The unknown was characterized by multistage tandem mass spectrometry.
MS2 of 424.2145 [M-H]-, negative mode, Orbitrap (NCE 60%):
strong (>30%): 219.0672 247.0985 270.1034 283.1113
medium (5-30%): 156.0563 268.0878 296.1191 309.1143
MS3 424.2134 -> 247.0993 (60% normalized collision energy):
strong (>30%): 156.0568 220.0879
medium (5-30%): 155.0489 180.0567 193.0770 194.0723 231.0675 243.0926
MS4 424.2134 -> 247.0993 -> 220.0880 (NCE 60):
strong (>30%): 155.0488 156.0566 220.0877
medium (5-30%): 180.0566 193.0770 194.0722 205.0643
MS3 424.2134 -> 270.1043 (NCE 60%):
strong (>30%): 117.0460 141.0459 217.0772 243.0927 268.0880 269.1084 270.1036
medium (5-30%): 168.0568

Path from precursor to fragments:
C26H26N5O- -(C11H15NO)-> C15H11N4- -(CHN)-> C14H10N3-
Q: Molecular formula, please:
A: C26H27N5O
Q: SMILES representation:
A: Cc1c(Cc2ccccc2)c(NCCN2CCOCC2)n2c(nc3ccccc32)c1C#N
